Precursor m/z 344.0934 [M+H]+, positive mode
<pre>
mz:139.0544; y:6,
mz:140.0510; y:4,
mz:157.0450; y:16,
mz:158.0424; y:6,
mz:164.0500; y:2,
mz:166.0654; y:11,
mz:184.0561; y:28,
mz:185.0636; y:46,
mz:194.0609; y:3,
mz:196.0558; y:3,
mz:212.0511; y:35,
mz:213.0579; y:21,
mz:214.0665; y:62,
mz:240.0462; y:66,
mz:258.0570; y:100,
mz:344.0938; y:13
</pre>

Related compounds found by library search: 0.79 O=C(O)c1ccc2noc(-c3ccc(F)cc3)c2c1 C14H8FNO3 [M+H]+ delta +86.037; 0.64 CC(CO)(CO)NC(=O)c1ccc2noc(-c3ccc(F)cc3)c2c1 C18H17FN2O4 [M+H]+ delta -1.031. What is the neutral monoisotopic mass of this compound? 343.0856. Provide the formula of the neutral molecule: C18H14FNO5. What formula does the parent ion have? C18H15FNO5+. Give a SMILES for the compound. CC(CC(=O)O)OC(=O)c1ccc2noc(-c3ccc(F)cc3)c2c1. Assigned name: 3-[3-(4-fluorophenyl)-2,1-benzoxazole-5-carbonyloxy]butanoic acid. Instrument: Bruker timsTOF Pro 2. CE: stepped 20/40/60 eV. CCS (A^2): 179.3.
